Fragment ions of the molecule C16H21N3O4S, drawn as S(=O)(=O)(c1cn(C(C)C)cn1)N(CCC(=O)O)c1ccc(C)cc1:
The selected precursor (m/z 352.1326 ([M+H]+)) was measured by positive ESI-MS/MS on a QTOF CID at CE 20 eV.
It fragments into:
strong (>30%): 179.095 292.112 352.133
medium (5-30%): 111.093 120.082 280.113 334.123
weak (<5%): 144.082 160.077 161.084
Collision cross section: 179.9
